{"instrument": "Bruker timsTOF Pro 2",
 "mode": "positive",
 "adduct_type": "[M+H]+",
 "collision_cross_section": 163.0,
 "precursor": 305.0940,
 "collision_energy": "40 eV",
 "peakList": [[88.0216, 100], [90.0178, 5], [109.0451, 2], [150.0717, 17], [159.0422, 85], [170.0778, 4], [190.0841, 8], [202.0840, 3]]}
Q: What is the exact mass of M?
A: 304.0857
Q: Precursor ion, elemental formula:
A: C13H16F3N2OS+
Q: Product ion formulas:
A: 159.0422 C8H6F3+; 150.0717 C9H9FN+; 88.0216 C3H6NS+
Q: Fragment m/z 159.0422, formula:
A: C8H6F3+
Q: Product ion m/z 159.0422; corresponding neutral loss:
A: C5H10N2OS
Q: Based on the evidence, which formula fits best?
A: C13H15F3N2OS
Q: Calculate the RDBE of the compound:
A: 6
Q: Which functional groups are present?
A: amide; secondary amine; thioether; benzene ring; trifluoromethyl
Q: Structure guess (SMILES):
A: CN(Cc1ccccc1C(F)(F)F)C(=O)C1CSCN1
